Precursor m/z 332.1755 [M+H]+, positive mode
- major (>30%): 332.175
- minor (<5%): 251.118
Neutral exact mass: 331.1685. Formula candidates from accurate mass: C11H19F2N9O (+0.5 ppm), C21H21N3O (-0.7 ppm), C10H23F2N5O5 (+4.5 ppm); 17 CHNOPSFCl formulas within 5 ppm. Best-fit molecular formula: C21H21N3O. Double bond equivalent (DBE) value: 13. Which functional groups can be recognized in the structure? amide; aniline nitrogen; benzene ring; pyridine; pyrrolidine. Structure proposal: Cc1ccc2nc(C(=O)N3CCCC3)cc(Nc3ccccc3)c2c1. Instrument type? Orbitrap ID-X. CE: NCE 20%.
